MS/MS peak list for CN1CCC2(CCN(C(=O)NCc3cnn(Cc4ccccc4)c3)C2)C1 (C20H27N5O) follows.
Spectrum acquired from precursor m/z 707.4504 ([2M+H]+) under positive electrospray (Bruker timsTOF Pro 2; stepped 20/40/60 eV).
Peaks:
- intense, 30-100%: 171.093 354.230
- moderate, 5-30%: 91.055 159.093 167.119 196.145
- faint, 0-5%: 182.130
CCS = 255.6
